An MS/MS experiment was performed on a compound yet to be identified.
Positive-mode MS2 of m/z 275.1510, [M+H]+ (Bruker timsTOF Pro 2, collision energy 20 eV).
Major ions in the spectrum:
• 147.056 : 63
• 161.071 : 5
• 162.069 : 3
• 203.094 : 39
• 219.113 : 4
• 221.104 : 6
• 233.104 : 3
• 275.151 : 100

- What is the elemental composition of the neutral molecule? C14H18N4O2
- Title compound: 2-ethyl-4-[3-(3-methyl-1,2,4-oxadiazol-5-yl)pyridin-2-yl]morpholine
- Identify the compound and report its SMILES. CCC1CN(c2ncccc2-c2nc(C)no2)CCO1
